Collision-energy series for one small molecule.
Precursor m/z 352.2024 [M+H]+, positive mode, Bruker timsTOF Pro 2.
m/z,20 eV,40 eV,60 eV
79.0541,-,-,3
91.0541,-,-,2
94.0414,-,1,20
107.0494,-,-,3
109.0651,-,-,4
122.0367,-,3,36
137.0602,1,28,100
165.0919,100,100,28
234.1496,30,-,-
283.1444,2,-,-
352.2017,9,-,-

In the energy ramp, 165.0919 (C10H13O2+) starts as the base peak and 137.0602 (C8H9O2+) ends as it.
fragments: 234.1496 C14H20NO2+, 165.0919 C10H13O2+, 137.0602 C8H9O2+
formula: C21H25N3O2
smiles: CCOc1cc(CN2CCCC2c2nc3ccccc3[nH]2)ccc1OC
name: 2-{1-[(3-ethoxy-4-methoxyphenyl)methyl]pyrrolidin-2-yl}-1H-1,3-benzodiazole
